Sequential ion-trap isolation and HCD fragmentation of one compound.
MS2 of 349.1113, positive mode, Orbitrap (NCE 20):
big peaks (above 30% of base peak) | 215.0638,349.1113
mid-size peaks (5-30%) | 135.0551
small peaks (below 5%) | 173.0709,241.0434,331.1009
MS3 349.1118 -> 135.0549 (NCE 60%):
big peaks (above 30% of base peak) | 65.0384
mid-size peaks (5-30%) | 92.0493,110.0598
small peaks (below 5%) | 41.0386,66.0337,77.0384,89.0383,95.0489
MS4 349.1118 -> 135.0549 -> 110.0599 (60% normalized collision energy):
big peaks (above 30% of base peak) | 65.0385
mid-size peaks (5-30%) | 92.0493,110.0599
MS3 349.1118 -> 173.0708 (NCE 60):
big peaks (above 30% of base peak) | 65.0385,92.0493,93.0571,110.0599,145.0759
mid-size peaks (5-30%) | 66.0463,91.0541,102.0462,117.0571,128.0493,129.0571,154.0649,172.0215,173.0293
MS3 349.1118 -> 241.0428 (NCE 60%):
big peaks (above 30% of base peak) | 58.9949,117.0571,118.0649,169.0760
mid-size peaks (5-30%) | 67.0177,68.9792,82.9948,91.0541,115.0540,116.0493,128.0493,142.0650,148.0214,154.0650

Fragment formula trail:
C19H17N4OS+ -(C12H10N2S)-> C7H7N2O+
C19H17N4OS+ -(C6H8N2)-> C13H9N2OS+
Question: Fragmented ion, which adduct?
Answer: [M+H]+
Question: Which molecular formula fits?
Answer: C19H16N4OS
Question: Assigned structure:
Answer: Cc1ccnc(NC(=O)c2sc3nc(-c4ccccc4)cn3c2C)c1
Question: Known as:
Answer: SDCCGSBI-0133601.P001
